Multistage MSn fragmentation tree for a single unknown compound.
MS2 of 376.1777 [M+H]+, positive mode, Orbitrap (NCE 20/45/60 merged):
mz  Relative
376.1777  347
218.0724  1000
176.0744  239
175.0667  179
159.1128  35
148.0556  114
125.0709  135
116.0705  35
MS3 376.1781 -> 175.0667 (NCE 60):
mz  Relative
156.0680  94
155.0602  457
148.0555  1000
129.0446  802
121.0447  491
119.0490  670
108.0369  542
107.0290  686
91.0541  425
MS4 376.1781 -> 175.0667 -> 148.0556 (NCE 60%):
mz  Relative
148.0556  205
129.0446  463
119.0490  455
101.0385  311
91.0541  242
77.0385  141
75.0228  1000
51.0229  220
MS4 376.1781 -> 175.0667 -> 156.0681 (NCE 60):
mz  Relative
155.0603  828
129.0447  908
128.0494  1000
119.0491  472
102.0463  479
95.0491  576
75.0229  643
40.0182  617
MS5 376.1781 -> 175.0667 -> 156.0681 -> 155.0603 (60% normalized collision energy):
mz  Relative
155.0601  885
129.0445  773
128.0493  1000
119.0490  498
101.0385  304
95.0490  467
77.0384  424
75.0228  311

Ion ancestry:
C18H23FN5O3+ -(C8H15N3O3)-> C10H8FN2+ -(CHN)-> C9H7FN+
C18H23FN5O3+ -(C8H15N3O3)-> C10H8FN2+ -(F)-> C10H8N2+ -(H)-> C10H7N2+
FORMULA	C18H22FN5O3
SMILES	COCC(=O)N1CCN(C(=O)NCc2ccc(-n3ccnc3)c(F)c2)CC1
